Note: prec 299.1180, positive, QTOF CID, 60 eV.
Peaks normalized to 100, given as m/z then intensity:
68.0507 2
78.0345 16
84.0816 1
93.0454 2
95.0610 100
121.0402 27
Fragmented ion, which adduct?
[M+H]+
What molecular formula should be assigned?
C12H18N4O3S
Predicted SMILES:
CS(=O)(=O)N1CCC(NC(=O)Nc2ccncc2)CC1
